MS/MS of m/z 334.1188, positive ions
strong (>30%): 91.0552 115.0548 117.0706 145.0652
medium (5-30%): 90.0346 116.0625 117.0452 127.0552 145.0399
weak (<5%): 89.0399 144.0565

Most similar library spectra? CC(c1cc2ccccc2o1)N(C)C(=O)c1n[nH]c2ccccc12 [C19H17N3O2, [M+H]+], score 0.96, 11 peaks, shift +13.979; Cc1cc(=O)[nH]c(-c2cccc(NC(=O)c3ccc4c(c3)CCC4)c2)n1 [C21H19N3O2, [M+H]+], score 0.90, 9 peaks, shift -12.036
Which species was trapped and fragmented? [M+H]+
Which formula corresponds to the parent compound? C19H15N3O3
State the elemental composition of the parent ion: C19H16N3O3+
Which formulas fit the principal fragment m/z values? 145.0652 C10H9O+; 145.0399 C8H5N2O+; 127.0552 C10H7+; 117.0706 C9H9+; 117.0452 C7H5N2+; 116.0625 C9H8+; 115.0548 C9H7+; 91.0552 C7H7+
Assigned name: N-[1-(1-benzofuran-2-yl)ethyl]-4-oxo-1,4-dihydrocinnoline-3-carboxamide
Structure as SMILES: CC(NC(=O)c1n[nH]c2ccccc2c1=O)c1cc2ccccc2o1
MS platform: Bruker timsTOF Pro 2
Energy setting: 60 eV
Collision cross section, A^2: 248.2
